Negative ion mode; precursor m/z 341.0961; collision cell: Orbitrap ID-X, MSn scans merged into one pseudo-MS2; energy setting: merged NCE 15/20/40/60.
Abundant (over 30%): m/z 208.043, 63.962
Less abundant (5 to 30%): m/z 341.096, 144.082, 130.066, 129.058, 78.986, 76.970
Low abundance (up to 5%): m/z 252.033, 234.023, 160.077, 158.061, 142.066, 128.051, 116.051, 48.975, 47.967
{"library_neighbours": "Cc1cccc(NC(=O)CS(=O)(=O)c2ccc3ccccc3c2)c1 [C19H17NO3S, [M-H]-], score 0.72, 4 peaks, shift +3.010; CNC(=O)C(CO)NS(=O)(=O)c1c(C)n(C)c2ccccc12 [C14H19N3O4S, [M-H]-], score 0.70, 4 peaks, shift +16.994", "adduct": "[M-H]-", "neutral_mass": "342.1038", "candidate_formulas": "C16H20FO5P (+0.4 ppm), C18H18N2O3S (-1.3 ppm), C12H17F3N2O6 (-1.4 ppm), C12H19N6O2PS (+1.7 ppm), C10H17ClF2N6O3 (+4.4 ppm); 45 CHNOPSFCl formulas within 5 ppm", "formula": "C18H18N2O3S", "rdbe": "11", "smiles": "Cc1ccc(NC(=O)CS(=O)(=O)c2cn(C)c3ccccc23)cc1"}
